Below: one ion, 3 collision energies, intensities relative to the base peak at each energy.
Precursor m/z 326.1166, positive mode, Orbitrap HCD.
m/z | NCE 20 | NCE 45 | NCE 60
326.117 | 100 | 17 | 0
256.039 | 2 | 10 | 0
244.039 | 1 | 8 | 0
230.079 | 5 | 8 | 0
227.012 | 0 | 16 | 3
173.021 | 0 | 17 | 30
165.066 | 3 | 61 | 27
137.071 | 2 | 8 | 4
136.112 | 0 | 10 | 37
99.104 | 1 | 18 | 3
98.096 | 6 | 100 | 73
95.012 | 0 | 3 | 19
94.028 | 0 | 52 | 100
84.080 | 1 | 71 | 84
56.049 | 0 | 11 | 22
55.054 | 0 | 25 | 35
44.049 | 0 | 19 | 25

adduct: [M+H]+
fragments: 227.012 C8H7N2O4S+, 165.066 C8H9N2O2+, 99.104 C6H13N+, 98.096 C6H12N+, 84.080 C5H10N+, 56.049 C3H6N+, 55.054 C4H7+, 44.049 C2H6N+
formula: C14H19N3O4S
smiles: CCc1nnc(-c2ccc(S(=O)(=O)N3CCCC(C)C3)o2)o1
name: 1-{[5-(5-ETHYL-1,3,4-OXADIAZOL-2-YL)FURAN-2-YL]SULFONYL}-3-METHYLPIPERIDINE
